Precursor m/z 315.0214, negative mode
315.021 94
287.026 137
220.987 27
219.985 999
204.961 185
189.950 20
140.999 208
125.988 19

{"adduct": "[M-H]-", "formula": "C12H13ClN2O4S", "precursor_ion": "C12H12ClN2O4S-", "smiles": "COc1ccc(S(=O)(=O)NCCc2cnoc2)cc1Cl", "name": "3-chloro-4-methoxy-N-[2-(1,2-oxazol-4-yl)ethyl]benzene-1-sulfonamide", "instrument": "Bruker timsTOF Pro 2", "collision_energy": "20/40/60 eV combined", "ccs": "240.8"}
